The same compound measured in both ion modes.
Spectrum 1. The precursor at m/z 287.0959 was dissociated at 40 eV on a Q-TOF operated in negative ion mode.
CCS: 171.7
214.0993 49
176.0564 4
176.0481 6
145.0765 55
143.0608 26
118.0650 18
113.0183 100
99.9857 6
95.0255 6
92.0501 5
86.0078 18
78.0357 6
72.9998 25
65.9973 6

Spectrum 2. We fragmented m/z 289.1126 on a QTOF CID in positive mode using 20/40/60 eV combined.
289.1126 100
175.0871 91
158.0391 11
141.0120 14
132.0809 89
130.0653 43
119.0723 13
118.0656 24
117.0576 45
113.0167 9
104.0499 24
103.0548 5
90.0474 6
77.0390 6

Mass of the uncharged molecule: 288.1032 from 287.0959 as [M-H]-, 288.1053 from 289.1126 as [M+H]+.
Which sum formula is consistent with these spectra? C14H16N4OS. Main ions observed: from the [M-H]- precursor, 145.0765 C9H9N2-, 143.0608 C9H7N2-, 118.0650 C8H8N-, 113.0183 C4H5N2S-, 78.0357 C5H4N-. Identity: 2-(5-methyl-1,3,4-thiadiazol-2-yl)-N-{[1-(pyridin-4-yl)cyclopropyl]methyl}acetamide. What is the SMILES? Cc1nnc(CC(=O)NCC2(c3ccncc3)CC2)s1.
